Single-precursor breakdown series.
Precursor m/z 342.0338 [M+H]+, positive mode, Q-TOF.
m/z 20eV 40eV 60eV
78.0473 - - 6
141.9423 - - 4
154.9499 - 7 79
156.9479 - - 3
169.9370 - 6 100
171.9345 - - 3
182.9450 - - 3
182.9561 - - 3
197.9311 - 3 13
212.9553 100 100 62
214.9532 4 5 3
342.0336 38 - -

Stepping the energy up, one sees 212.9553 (C8H6BrO2+) lose its lead to 169.9370 (C6H3BrO+).
Question: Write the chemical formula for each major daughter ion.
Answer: 212.9553 C8H6BrO2+; 197.9311 C7H3BrO2+; 169.9370 C6H3BrO+; 154.9499 C6H4Br+
Question: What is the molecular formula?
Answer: C14H16BrNO4
Question: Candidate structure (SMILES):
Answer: O=C(c1ccc(Br)cc1OC)N1CCC(C)(C(=O)O)C1
